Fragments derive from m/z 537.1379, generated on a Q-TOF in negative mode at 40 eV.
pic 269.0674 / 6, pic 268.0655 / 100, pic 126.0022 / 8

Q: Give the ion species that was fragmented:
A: [2M-H]-
Q: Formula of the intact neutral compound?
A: C12H15NO4S
Q: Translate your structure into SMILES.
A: C1(CNC(=O)c2ccsc2)(C(=O)O)CCOCC1
